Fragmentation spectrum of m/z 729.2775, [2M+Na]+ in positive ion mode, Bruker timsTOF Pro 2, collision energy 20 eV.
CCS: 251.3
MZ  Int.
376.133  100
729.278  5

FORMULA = C18H21F2NO4
